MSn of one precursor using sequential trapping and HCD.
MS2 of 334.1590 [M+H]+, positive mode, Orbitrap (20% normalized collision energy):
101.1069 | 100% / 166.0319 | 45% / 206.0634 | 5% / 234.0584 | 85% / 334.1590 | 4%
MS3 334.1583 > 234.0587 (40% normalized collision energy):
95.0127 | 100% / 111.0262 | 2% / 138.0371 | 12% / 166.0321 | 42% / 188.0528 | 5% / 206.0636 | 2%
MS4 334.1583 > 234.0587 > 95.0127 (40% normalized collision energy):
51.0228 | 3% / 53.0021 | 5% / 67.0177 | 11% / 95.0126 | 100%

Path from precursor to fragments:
C17H24N3O2S+ -(C5H12N2)-> C12H12NO2S+ -(C7H9NS)-> C5H3O2+
1. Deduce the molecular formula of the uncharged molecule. C17H23N3O2S
2. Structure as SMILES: Cc1sc(NC(=O)c2ccco2)c(CN2CCN(C)CC2)c1C
3. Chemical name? N-{4,5-dimethyl-3-[(4-methylpiperazin-1-yl)methyl]thiophen-2-yl}furan-2-carboxamide
